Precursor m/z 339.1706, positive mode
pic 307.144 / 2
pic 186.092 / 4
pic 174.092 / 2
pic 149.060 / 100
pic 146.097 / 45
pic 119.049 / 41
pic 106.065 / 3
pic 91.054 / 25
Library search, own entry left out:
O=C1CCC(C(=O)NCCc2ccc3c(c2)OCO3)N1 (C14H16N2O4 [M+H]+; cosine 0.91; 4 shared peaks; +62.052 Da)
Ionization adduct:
[M+H]+
Formulas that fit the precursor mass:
C11H24FN6O3P (+0.5 ppm), C20H22N2O3 (+0.8 ppm), C10H23ClF4N6 (+7.2 ppm), C16H28ClFO4 (-8.0 ppm); 45 CHNOPSFCl formulas within 10 ppm
Determine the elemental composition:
C20H22N2O3
Formula, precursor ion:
C20H23N2O3+
Indicative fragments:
91.054 = benzyl/tropylium
Propose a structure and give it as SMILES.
COCc1ccccc1C(=O)NC1CCCN(c2ccccc2)C1=O
Which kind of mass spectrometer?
Bruker timsTOF Pro 2
CE:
40 eV
Collision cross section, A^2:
180.0
